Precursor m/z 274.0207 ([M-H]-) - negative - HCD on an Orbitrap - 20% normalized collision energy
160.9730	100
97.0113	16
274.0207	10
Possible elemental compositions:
C6H9F3N3O4P (-1.1 ppm), C10H13NO4S2 (-2.3 ppm), C10H5N5O5 (-4.0 ppm), C8H4F3N5O3 (+4.9 ppm); 18 CHNOPSFCl formulas within 5 ppm
Formula:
C10H13NO4S2
Interpreted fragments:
160.9730 C5H5O2S2-, 97.0113 C5H5S-
Functional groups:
carboxylic acid; sulfonamide; pyrrolidine; thiophene
Can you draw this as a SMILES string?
Cc1ccc(S(=O)(=O)N2CCCC2C(=O)O)s1
